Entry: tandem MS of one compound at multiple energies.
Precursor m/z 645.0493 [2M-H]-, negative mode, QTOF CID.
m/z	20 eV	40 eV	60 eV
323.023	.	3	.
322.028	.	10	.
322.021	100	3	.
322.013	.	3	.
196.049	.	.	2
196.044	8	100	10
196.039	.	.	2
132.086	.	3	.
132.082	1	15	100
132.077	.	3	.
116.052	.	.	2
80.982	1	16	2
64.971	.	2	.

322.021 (C14H12NO4S2-) rules the low-energy spectrum, and 132.082 (C9H10N-) rules the high-energy one.
Main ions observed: 322.021 C14H12NO4S2-; 196.044 C9H10NO2S-; 132.082 C9H10N-; 80.982 C4HS-. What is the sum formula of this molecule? C14H13NO4S2. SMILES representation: CC1Cc2ccccc2N1S(=O)(=O)c1cc(C(=O)O)cs1.
